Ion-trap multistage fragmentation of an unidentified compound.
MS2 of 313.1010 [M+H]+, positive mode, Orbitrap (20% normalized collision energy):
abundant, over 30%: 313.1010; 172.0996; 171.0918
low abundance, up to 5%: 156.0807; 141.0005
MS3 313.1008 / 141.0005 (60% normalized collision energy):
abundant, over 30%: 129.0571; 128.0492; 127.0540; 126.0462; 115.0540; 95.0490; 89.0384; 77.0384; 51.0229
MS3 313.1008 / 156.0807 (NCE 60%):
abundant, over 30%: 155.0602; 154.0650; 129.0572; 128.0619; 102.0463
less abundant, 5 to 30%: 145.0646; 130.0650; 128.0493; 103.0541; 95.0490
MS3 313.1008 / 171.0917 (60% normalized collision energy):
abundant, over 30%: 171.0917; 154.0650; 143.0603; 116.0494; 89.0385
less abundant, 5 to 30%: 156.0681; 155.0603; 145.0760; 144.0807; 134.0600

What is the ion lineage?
C17H17N2O2S+, minus C11H12N2 gives C6H5O2S+
C17H17N2O2S+, minus C6H7NO2S gives C11H10N+
C17H17N2O2S+, minus C6H6O2S gives C11H11N2+
1. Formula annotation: C17H16N2O2S
2. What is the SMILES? Nc1cccc2c1c1c(n2S(=O)(=O)c2ccccc2)CCC1
